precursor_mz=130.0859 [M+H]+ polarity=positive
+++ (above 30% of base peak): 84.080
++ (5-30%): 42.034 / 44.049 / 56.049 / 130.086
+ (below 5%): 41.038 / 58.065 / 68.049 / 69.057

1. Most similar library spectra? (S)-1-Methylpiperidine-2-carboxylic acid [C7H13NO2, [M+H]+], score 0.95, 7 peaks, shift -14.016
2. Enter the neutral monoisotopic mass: 129.0790
3. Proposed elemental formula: C6H11NO2
4. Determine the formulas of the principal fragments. 84.080 C5H10N+, 56.049 C3H6N+, 44.049 C2H6N+
5. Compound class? Carboxylic acids and derivatives
6. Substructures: carboxylic acid, tertiary amine
7. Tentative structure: CN(C)C1(C(=O)O)CC1
8. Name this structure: 1-(dimethylamino)cyclopropanecarboxylic acid
9. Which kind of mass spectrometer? Orbitrap ID-X
10. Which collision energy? NCE 20/30/60 merged
